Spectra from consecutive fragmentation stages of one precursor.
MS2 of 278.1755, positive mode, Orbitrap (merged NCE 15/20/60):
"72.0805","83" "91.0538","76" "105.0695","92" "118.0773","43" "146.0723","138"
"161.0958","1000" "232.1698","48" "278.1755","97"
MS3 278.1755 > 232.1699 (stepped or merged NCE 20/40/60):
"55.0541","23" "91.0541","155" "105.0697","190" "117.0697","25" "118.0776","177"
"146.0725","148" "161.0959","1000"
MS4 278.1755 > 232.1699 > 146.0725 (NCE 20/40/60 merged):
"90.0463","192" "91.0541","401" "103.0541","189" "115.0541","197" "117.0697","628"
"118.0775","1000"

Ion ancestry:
C16H24NO3+ -(CH2O2)-> C15H22NO+ -(C5H12N)-> C10H10O+
Which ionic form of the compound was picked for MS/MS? [M+H]+. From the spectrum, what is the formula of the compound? C16H23NO3. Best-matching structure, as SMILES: CC(C)C(NC(=O)c1ccc(C(C)(C)C)cc1)C(=O)O.
